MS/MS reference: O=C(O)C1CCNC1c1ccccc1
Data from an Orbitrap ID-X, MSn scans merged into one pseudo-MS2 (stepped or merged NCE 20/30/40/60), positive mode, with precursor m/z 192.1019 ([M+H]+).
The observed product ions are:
over 30% at m/z 91.0541 [C7H7+] / 106.0651 [C7H8N+] / 128.0620 [C10H8+] / 129.0698 [C10H9+] / 131.0855 [C10H11+] / 174.0914 [C11H12NO+] / 192.1019 [C11H14NO2+].
5 to 30% at m/z 65.0385 / 69.0334 [C4H5O+] / 79.0541 [C6H7+] / 87.0439 [C4H7O2+] / 102.0464 [C8H6+] / 115.0542 [C9H7+] / 116.0620 [C9H8+] / 156.0808 [C11H10N+] / 175.0755 [C11H11O2+].
